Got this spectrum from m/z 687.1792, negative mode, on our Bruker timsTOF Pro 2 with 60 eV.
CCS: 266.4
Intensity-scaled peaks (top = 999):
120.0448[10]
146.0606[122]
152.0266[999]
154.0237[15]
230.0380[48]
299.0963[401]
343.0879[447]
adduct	[2M-H]-
neutral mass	344.0928
formula	C18H17ClN2O3
fragments	299.0963 C17H16ClN2O-, 152.0266 C8H7ClN-, 146.0606 C9H8NO-
rdbe	11
smiles	O=C(O)c1cccc(C(=O)N2CCN(c3cccc(Cl)c3)CC2)c1
name	3-[4-(3-chlorophenyl)piperazine-1-carbonyl]benzoic acid
